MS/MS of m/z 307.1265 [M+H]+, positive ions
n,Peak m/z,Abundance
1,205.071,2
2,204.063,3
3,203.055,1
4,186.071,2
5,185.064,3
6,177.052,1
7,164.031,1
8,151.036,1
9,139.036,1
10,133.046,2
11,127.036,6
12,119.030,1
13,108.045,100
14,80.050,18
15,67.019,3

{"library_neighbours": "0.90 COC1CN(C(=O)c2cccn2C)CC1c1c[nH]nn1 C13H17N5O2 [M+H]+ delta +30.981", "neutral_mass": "306.1180", "candidate_formulas": "C17H20FO2P (+2.4 ppm), C11H22N4O2S2 (+2.6 ppm), C16H16F2N2O2 (+4.0 ppm); 40 CHNOPSFCl formulas within 10 ppm", "formula": "C16H16F2N2O2", "smiles": "Cc1[nH]ccc1C(=O)N1CCOC(c2ccc(F)cc2F)C1", "instrument": "Bruker timsTOF Pro 2", "collision_energy": "60 eV", "ccs": "168.9"}
